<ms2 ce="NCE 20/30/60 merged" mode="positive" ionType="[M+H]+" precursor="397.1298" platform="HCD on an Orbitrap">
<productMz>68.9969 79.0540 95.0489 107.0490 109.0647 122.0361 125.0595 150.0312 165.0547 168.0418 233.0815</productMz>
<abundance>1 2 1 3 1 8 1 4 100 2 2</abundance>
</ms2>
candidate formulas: C12H22Cl2F4N6 (+1.5 ppm), C12H18F6N4O4 (-1.8 ppm), C23H24O2S2 (+1.9 ppm), C22H20O7 (+4.1 ppm), C14H21F5O7 (+4.5 ppm); 83 CHNOPSFCl formulas within 5 ppm
formula: C22H20O7
fragments: 165.0547 C9H9O3+; 150.0312 C8H6O3+; 122.0361 C7H6O2+
class: Organoheterocyclic compounds > Azaphilones
np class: Polyketides > Chromanes > Azaphilones
groups: ester, ketone, phenol, methoxy, benzene ring
smiles: C1=C2C(=O)C(C)(OC(=O)c3c(C)cc(O)cc3OC)C(=O)C=C2C=C(C=CC)O1
name: [7-methyl-6,8-dioxo-3-[(E)-prop-1-enyl]isochromen-7-yl] 4-hydroxy-2-methoxy-6-methylbenzoate
